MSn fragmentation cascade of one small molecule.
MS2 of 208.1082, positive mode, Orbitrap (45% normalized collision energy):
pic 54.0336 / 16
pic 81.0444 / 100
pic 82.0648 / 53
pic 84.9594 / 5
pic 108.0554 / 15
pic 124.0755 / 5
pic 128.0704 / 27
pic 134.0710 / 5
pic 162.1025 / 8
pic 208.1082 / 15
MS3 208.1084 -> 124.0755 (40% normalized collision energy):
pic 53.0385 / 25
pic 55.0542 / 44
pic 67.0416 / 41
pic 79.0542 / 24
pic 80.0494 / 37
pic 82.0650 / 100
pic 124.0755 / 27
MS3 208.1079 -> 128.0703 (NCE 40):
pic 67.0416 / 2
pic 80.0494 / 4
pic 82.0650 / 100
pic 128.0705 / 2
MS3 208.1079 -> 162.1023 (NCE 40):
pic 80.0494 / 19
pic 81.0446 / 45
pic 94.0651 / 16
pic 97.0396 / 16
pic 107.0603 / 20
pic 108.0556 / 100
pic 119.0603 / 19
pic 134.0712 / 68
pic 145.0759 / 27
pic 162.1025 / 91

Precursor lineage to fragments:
C10H14N3O2+ -(C4H4N2)-> C6H10NO2+
C10H14N3O2+ -(CH2O2)-> C9H12N3+
Adduct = [M+H]+
Formula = C10H13N3O2
Smiles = O=C(O)C1CCN(c2cnccn2)CC1
